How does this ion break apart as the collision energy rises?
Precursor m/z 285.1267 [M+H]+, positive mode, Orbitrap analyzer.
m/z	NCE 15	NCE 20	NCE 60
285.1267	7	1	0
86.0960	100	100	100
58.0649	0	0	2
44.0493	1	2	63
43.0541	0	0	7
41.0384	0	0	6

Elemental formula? C13H20N2O3S. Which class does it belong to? Thiophenes / Thiophene carboxylic acids and derivatives. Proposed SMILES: CCCNC(C)C(=O)Nc1c(C)csc1C(=O)OC. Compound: Articaine.
